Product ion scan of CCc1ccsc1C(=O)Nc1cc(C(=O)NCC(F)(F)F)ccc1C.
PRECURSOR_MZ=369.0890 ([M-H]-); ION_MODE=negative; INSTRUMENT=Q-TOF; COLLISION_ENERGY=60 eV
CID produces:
68.9954 | 184
76.0008 | 621
82.9960 | 710
96.0038 | 159
103.9953 | 999
104.0003 | 135
111.0272 | 528
124.0024 | 118
132.0461 | 336
141.0456 | 261
142.0292 | 121
169.0406 | 738
189.0456 | 222
197.0353 | 995
216.0346 | 154
217.0424 | 574
Ion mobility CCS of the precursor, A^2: 185.2
